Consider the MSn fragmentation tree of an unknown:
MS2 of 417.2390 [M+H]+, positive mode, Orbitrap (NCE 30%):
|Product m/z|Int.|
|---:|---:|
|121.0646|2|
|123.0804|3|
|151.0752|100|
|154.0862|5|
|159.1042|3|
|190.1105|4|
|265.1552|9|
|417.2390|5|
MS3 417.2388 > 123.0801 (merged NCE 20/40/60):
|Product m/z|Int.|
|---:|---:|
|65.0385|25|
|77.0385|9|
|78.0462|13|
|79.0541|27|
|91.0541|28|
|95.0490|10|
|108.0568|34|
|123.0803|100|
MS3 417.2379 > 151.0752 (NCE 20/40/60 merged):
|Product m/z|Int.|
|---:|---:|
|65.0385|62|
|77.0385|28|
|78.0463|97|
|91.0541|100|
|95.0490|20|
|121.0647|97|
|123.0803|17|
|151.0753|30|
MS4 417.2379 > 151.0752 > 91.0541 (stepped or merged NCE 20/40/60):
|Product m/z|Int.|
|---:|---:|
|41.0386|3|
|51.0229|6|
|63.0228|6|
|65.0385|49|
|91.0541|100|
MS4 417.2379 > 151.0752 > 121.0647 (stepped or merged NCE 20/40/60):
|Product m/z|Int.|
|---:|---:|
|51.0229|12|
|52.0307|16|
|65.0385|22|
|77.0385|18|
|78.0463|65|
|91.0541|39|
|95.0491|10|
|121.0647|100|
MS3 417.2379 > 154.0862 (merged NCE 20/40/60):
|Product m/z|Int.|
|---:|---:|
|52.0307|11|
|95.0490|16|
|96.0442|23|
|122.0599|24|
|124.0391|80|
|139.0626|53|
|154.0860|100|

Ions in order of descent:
C23H33N2O5+ -(C15H22N2O4)-> C8H11O+
C23H33N2O5+ -(C14H22N2O3)-> C9H11O2+ -(C2H4O2)-> C7H7+
C23H33N2O5+ -(C14H22N2O3)-> C9H11O2+ -(CH2O)-> C8H9O+
C23H33N2O5+ -(C15H21NO3)-> C8H12NO2+
1. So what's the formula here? C23H32N2O5
2. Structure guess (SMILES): N1(c2ccccc2OC)CCN(CC(O)COCc2cc(OC)ccc2OC)CC1
